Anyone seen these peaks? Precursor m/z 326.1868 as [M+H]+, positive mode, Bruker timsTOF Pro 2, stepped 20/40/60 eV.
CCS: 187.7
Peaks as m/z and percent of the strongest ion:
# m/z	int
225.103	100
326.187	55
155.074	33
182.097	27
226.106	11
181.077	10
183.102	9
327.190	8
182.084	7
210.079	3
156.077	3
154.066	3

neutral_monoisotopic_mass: 325.1790
Give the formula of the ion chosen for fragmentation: C19H24N3O2+
Major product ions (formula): 225.103 C14H13N2O+; 210.079 C13H10N2O+; 182.097 C13H12N+; 182.084 C12H10N2+; 181.077 C12H9N2+; 155.074 C11H9N+
Q: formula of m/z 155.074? C11H9N+
What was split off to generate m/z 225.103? C5H11NO
Chemical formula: C19H23N3O2
Double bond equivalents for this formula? 10
Key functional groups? alcohol, urea, benzene ring, pyridine
Proposed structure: CC(NC(=O)N(CCO)C1CC1)c1ccc(-c2ccncc2)cc1
